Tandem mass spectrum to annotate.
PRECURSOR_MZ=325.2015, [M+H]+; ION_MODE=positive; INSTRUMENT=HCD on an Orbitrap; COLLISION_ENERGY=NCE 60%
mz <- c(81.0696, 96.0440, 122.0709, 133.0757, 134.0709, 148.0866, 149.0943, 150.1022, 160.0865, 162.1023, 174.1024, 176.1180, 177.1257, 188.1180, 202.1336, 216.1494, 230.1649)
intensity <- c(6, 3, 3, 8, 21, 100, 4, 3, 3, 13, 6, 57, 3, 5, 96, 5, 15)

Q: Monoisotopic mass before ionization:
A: 324.1950
Q: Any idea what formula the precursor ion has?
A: C19H25N4O+
Q: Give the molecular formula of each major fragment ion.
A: 230.1649 C14H20N3+, 202.1336 C12H16N3+, 176.1180 C10H14N3+, 148.0866 C8H10N3+, 134.0709 C7H8N3+
Q: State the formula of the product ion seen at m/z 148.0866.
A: C8H10N3+
Q: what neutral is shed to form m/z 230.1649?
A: C5H5NO
Q: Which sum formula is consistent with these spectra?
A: C19H24N4O
Q: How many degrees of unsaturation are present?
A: 10
Q: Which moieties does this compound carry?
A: aniline nitrogen, pyridine, piperidine, pyrimidine
Q: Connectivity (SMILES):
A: c1cc(OCC2CCCN(c3cc(C4CCC4)ncn3)C2)ccn1
